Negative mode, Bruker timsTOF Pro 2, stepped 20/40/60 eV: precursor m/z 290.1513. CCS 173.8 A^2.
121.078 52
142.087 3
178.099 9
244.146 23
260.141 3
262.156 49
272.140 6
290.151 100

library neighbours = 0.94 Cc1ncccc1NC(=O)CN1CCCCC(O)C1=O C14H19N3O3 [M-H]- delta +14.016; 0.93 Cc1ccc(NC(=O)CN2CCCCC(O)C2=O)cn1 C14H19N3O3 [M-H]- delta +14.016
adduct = [M-H]-
formula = C15H21N3O3
fragments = 272.140 C15H18N3O2-, 262.156 C14H20N3O2-, 244.146 C14H18N3O-, 178.099 C9H12N3O-, 121.078 C7H9N2-
smiles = Cc1ccc(NC(=O)CN2CCCCC(O)C2=O)c(C)n1
